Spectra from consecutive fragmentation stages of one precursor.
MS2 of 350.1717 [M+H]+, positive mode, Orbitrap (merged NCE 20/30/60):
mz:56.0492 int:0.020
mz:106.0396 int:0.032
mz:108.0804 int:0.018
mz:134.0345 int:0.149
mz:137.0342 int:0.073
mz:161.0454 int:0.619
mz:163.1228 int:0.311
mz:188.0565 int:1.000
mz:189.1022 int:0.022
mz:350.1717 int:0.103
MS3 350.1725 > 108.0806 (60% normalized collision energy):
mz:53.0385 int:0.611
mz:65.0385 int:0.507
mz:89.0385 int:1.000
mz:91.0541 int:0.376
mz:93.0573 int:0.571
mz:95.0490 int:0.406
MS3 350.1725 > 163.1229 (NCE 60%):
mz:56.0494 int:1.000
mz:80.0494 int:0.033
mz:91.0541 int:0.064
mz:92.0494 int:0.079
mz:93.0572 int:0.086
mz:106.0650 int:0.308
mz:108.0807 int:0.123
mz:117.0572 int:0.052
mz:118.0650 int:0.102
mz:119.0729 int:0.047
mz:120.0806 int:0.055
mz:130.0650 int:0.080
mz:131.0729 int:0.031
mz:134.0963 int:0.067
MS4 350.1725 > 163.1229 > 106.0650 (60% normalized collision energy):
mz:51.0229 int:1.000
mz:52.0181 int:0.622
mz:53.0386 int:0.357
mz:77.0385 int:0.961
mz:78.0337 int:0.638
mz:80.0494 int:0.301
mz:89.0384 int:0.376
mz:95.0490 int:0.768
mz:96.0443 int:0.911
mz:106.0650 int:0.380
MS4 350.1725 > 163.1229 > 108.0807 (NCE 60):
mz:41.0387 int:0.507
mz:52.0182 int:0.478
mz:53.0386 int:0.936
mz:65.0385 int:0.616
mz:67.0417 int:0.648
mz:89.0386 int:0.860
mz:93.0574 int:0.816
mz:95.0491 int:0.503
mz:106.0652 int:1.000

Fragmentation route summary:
C18H20N7O+ -(C11H10N6O)-> C7H10N+
C18H20N7O+ -(C8H5N5O)-> C10H15N2+ -(C3H7N)-> C7H8N+
C18H20N7O+ -(C8H5N5O)-> C10H15N2+ -(C3H5N)-> C7H10N+
Which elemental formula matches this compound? C18H19N7O. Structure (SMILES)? O=C(Nc1ccc(-n2nccn2)nc1)N1CCC(c2cccnc2)CC1. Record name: 4-(pyridin-3-yl)-N-[6-(2H-1,2,3-triazol-2-yl)pyridin-3-yl]piperidine-1-carboxamide.
